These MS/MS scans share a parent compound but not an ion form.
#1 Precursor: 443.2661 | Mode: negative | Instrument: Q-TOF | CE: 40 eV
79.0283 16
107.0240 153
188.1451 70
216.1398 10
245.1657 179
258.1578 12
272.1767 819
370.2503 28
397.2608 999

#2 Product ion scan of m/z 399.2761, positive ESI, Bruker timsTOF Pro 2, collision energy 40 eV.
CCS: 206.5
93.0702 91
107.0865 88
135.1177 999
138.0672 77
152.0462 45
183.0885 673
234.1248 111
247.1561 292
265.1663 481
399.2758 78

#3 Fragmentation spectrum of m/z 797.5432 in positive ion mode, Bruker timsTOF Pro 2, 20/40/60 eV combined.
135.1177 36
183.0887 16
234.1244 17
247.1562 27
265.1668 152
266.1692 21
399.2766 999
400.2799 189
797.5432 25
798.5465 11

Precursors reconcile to 398.2679 from 443.2661 as [M+HCOO]-, 398.2688 from 399.2761 as [M+H]+, 398.2680 from 797.5432 as [2M+H]+.
Formula: C23H34N4O2. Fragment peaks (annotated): from the [M+H]+ precursor, 265.1663 C13H21N4O2+, 247.1561 C13H19N4O+, 234.1248 C12H16N3O2+, 183.0885 C7H11N4O2+, 135.1177 C10H15+. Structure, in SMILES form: CN(C(=O)c1cnn(CC(=O)NC2CCCCC2)c1)C1C2CC3CC(C2)CC1C3.
